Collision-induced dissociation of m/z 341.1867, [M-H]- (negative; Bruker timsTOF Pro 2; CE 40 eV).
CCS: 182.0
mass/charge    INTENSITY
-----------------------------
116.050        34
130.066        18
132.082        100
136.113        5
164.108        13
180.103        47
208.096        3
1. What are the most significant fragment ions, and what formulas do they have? 180.103 C10H14NO2-; 164.108 C10H14NO-; 132.082 C9H10N-; 130.066 C9H8N-; 116.050 C8H6N-
2. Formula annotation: C20H26N2O3
3. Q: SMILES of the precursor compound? CC1Cc2ccccc2N1C(=O)CN1C(C(=O)O)CC2CCCCC21
